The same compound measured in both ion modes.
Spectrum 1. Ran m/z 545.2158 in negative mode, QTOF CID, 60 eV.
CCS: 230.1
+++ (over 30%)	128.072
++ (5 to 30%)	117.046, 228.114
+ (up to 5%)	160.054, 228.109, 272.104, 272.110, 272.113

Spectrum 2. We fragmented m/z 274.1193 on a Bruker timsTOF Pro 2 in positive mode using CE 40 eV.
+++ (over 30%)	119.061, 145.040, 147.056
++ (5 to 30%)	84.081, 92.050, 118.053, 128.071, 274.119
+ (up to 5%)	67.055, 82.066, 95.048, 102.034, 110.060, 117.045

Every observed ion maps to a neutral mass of 273.1115 from 545.2158 as [2M-H]-, 273.1120 from 274.1193 as [M+H]+.
- Identify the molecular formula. C14H15N3O3
- What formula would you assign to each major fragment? from the [2M-H]- precursor, 272.104 C14H14N3O3-; 228.114 C13H14N3O-; 128.072 C6H10NO2-; 117.046 C7H5N2-
- What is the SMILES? O=C(O)C1CCCN(C(=O)c2c[nH]c3ncccc23)C1
